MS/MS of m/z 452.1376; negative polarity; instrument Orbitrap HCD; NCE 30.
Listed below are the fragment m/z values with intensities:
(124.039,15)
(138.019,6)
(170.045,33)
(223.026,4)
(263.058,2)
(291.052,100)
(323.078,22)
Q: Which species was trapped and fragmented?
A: [M-H]-
Q: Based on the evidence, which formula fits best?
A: C24H24ClN3O4
Q: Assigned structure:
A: COC(=O)C(Cc1c[nH]c2ccccc12)NC(=O)C1CC(=O)N(Cc2ccc(Cl)cc2)C1
